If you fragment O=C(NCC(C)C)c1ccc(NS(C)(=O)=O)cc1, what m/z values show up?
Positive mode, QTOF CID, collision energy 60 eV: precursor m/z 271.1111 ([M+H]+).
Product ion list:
idx	m/z	RA [%]	label
1	136.064	5	C7H8N2O+
2	119.037	78	C7H5NO+
3	109.053	6
4	108.069	5	C6H8N2+
5	93.058	15	C6H7N+
6	92.026	15
7	91.043	100	C6H5N+
8	80.051	8	C5H6N+
CCS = 168.4
